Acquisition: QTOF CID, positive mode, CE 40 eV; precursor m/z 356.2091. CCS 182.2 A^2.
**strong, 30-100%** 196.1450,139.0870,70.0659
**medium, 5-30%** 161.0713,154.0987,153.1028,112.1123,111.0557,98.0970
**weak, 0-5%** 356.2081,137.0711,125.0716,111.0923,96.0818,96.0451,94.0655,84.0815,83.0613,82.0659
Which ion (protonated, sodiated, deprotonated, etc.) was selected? [M+H]+
Molecular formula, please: C19H25N5O2
Which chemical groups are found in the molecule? tertiary amine, urea, benzene ring, piperidine, pyrimidine
SMILES: CC(C)N1C(=O)NC2CN(Cc3nc4ccccc4c(=O)n3C)CCC21
